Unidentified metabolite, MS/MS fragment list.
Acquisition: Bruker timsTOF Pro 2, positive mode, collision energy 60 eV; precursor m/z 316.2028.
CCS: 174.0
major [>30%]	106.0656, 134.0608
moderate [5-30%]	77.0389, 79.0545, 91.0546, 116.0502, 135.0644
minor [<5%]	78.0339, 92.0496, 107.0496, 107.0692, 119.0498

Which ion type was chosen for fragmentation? [M+H]+. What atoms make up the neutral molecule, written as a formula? C18H25N3O2. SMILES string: c1(CN2CCCC(N3CCCCC3=O)C2)cccc(C(N)=O)c1.
